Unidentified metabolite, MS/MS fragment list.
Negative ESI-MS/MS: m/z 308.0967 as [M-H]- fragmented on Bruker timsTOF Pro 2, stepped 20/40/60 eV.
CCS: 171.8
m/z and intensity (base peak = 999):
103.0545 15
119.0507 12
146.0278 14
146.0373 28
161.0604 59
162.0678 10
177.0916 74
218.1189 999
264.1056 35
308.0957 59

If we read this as [M-H]-, the neutral should be 308.0967 + 1.0073 = 309.1040 Da.
Accurate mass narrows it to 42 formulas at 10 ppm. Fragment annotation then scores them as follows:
C14H17FN3O2P -0.9 ppm, 100%
C15H19NO4S +1.6 ppm, 100%
C9H20N5O3PS +4.9 ppm, 100%
C8H16FN7O3S +6.6 ppm, 100%
No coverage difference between C15H19NO4S and C14H17FN3O2P was observed; formula = C15H19NO4S (+1.6 ppm, RDBE 7).
Product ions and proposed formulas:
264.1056 C14H18NO2S-, loss of carbon dioxide (CO2)
218.1189 C13H16NO2-, loss of C2H2O2S
161.0604 C10H9O2-, loss of C5H9NO2S
Substructure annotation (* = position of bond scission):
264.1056 *C1(NC(=O)CCc2cccc(OC)c2)CCSC1
161.0604 *C(=O)CCc1cccc(OC)c1
Record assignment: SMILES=COc1cccc(CCC(=O)NC2(C(=O)O)CCSC2)c1; formula=C15H19NO4S
A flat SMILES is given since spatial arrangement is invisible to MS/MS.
